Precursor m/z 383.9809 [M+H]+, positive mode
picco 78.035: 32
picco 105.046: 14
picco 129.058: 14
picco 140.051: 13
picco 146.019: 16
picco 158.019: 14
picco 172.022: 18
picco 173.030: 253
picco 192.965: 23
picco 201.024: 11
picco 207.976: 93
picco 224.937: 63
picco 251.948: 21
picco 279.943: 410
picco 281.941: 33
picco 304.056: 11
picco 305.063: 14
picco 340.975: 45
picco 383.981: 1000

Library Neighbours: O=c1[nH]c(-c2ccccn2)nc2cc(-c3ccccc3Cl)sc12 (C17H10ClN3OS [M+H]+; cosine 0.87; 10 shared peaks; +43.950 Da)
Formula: C17H10BrN3OS
Precursor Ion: C17H11BrN3OS+
Fragments: 78.035 C5H4N+
Smiles: c1ccnc(-c2nc3cc(-c4cccc(Br)c4)sc3c(=O)[nH]2)c1
Instrument: Bruker timsTOF Pro 2
Collision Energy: stepped 20/40/60 eV
Ccs: 180.1
